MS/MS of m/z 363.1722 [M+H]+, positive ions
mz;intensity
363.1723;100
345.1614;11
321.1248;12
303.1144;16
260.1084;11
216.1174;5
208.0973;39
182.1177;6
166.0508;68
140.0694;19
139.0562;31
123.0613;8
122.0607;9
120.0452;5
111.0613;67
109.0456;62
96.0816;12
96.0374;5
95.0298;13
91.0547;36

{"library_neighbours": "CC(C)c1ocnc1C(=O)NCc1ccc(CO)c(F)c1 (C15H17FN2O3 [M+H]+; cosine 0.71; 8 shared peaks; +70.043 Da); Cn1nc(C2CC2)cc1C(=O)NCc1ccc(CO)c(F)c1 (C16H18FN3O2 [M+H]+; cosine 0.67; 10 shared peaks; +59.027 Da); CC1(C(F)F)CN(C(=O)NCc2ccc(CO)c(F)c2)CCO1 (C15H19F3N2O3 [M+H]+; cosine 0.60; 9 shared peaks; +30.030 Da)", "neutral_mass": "362.1642", "formula": "C19H23FN2O4", "fragments": "208.0973 C11H14NO3+, 139.0562 C8H8FO+, 111.0613 C7H8F+, 109.0456 C7H6F+, 91.0547 C7H7+", "rdbe": "9", "smiles": "Cc1[nH]c(C(=O)NCc2ccc(CO)c(F)c2)c(C)c1C(=O)OC(C)C", "name": "propan-2-yl 5-({[3-fluoro-4-(hydroxymethyl)phenyl]methyl}carbamoyl)-2,4-dimethyl-1H-pyrrole-3-carboxylate", "instrument": "Bruker timsTOF Pro 2", "collision_energy": "stepped 20/40/60 eV", "ccs": "195.0"}
